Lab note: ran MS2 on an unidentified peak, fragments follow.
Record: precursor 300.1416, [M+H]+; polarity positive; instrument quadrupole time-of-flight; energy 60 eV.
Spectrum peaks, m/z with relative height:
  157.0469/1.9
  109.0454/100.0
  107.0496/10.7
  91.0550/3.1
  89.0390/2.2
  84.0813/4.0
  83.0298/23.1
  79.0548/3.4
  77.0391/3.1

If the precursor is [M+H]+, then M = 300.1416 - 1.0073 = 299.1343 Da.
At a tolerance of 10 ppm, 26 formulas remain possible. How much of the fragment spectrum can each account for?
C15H19F2NO3 +3.4 ppm, 100%
C15H22FNO2S -4.0 ppm, 100%
C13H16F3N5 -4.9 ppm, 99%
C11H18FN7S +5.0 ppm, 100%
The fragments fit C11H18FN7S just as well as C15H19F2NO3, but the true formula is C15H19F2NO3 (+3.4 ppm, RDBE 6).
MS2 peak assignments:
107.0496 C7H7O+, loss of C8H13F2NO2
84.0813 C5H10N+, loss of C10H10F2O3
77.0391 C6H5+, loss of C9H15F2NO3; phenyl
Compound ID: 2-[2-(difluoromethoxy)phenyl]-N-[(1R,2S)-2-(methoxymethyl)cyclobutyl]acetamide; molecular formula C15H19F2NO3; SMILES COCC1CCC1NC(=O)Cc1ccccc1OC(F)F
